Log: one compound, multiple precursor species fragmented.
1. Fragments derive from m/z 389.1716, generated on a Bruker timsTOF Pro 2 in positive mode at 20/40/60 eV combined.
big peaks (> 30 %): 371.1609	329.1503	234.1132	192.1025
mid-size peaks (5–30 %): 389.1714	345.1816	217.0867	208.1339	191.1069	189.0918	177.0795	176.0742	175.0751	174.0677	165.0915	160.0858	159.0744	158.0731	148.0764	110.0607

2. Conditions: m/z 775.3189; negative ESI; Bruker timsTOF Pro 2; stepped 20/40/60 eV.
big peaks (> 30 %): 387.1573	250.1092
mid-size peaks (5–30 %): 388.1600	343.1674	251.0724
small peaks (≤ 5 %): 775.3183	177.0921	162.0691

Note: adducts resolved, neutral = 388.1643 from 389.1716 as [M+H]+, 388.1631 from 775.3189 as [2M-H]-.
formula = C20H24N2O6
fragments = from the [M+H]+ precursor, 371.1609 C20H23N2O5+; 329.1503 C18H21N2O4+; 234.1132 C13H16NO3+; 217.0867 C13H13O3+; 192.1025 C11H14NO2+
smiles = COc1cc2c(cc1OC)C(CC(=O)O)N(C(=O)Cc1c(C)noc1C)CC2
